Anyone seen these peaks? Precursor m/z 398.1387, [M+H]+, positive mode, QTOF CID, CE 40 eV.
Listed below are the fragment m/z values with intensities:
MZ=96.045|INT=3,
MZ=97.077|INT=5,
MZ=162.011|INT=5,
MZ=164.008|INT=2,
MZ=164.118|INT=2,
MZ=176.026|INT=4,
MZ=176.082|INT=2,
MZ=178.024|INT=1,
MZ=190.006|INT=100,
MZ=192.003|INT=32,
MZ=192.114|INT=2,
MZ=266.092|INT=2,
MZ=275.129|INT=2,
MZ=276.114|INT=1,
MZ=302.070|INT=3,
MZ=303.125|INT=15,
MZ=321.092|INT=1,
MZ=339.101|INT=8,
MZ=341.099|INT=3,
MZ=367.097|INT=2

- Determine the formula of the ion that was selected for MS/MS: C20H21ClN5O2+
- Suggest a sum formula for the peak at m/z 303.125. C18H15N4O+
- Which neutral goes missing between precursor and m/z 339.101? C2H5NO
- Which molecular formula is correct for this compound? C20H20ClN5O2
- What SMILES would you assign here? Cc1c(C2C(NC(=O)c3c(Cl)ccc4ccncc34)CC(=O)N2C)cnn1C
